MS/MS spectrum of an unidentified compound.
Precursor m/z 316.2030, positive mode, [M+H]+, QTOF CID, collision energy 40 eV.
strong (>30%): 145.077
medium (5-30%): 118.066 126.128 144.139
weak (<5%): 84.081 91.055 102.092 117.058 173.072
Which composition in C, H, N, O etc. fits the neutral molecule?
C18H25N3O2
Putative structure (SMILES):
CCC1CN(C(=O)Cc2nn(C)c3ccccc23)CC(CC)O1
Name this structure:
1-(2,6-diethylmorpholin-4-yl)-2-(1-methyl-1H-indazol-3-yl)ethan-1-one
